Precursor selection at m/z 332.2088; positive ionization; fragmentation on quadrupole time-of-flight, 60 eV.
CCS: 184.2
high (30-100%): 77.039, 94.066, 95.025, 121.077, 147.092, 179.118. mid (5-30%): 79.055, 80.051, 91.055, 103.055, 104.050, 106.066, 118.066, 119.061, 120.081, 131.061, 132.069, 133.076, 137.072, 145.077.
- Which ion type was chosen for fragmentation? [M+H]+
- What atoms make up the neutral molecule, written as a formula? C17H25N5O2
- Can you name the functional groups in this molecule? amide, methoxy, imidazole, pyrazole
- Identify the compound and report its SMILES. COCCn1cc2c(n1)C(NC(=O)c1cn(C(C)C)cn1)CCC2
